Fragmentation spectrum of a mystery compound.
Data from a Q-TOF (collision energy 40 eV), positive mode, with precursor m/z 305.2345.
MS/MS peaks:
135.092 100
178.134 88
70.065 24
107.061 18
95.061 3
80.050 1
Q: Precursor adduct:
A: [M+H]+
Q: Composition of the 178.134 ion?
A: C10H16N3+
Q: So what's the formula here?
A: C17H28N4O
Q: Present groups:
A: amide, tertiary amine, piperidine, pyrazole
Q: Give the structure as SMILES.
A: Cc1n[nH]cc1C1CCN(CC(=O)N2CCCCC2C)CC1
Q: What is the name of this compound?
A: 2-[4-(3-methyl-1H-pyrazol-4-yl)piperidin-1-yl]-1-(2-methylpiperidin-1-yl)ethan-1-one
